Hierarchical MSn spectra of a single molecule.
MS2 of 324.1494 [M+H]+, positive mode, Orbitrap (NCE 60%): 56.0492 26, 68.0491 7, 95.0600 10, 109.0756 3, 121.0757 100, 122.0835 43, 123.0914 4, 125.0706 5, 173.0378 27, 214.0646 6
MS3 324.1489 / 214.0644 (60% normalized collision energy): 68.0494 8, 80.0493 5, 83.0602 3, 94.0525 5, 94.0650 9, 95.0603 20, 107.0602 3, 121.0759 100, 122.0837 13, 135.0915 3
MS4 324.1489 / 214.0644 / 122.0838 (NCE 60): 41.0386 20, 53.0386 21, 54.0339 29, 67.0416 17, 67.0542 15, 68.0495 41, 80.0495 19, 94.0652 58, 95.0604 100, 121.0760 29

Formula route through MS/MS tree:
C14H22N5O2S+, minus C6H10N2 gives C8H12N3O2S+, minus CH2NO2S gives C7H10N2+
- Molecular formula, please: C14H21N5O2S
- Structure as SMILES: Cc1cnn(CC2CN(S(=O)(=O)c3c(C)nn(C)c3C)C2)c1
